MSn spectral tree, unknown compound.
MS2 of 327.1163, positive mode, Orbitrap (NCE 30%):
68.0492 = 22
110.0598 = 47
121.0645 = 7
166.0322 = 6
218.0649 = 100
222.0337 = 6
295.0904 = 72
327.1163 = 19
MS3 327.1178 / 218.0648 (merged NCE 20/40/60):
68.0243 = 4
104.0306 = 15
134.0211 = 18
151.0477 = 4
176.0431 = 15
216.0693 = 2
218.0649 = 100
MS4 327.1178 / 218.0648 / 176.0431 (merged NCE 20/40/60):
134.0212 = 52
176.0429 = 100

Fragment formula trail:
C13H14F3N6O+, minus C6H7NO gives C7H7F3N5+, minus CH2N2 gives C6H5F3N3+
1. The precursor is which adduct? [M+H]+
2. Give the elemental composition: C13H13F3N6O
3. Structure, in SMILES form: Cc1noc(C)c1CN(C)c1cc(C(F)(F)F)nc2ncnn12
